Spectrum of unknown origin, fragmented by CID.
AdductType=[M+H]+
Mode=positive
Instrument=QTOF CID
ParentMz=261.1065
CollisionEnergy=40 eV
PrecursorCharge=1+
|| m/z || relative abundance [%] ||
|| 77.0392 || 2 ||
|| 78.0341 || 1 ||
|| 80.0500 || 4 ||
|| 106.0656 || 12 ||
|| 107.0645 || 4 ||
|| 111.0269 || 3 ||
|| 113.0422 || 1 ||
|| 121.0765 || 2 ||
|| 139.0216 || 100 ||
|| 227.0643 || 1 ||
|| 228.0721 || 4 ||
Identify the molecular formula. C14H16N2OS
Structure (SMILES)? Cc1cc(C(=O)NC(C)c2cccnc2)sc1C
